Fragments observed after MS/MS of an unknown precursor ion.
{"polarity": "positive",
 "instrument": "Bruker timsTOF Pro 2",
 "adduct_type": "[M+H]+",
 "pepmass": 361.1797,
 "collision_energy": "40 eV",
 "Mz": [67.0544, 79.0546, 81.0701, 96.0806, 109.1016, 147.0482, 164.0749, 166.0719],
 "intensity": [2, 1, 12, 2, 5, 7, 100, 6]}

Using [M+H]+, the arithmetic 361.1797 - 1.0073 gives 360.1724 Da for M.
67 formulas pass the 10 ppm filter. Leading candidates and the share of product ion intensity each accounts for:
C14H22F2N6O3 +0.8 ppm, 100%
C12H24F4N6S +1.4 ppm, 100%
C16H28N2O5S +1.5 ppm, 100%
C12H19F3N10 -6.1 ppm, 100%
Candidates C16H28N2O5S and C12H19F3N10 explain the spectrum equally; C16H28N2O5S is correct (+1.5 ppm, RDBE 4).
Main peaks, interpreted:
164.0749 C6H14NO2S+, loss of C10H15NO3
147.0482 C6H11O2S+, loss of C10H18N2O3
109.1016 C8H13+, loss of C8H16N2O5S
81.0701 C6H9+, loss of C10H20N2O5S
Possible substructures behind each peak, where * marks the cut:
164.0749 *NCC1CCCCS1(=O)=O
147.0482 *CC1CCCCS1(=O)=O
109.1016 *C(C)C1CC(*)C1(C)C
81.0701 *C1CC(*)C1(C)C
Assigned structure CC1(C)C(C(=O)O)CC1C(C)NC(=O)NCC1CCCCS1(=O)=O; molecular formula C16H28N2O5S.
Stereochemistry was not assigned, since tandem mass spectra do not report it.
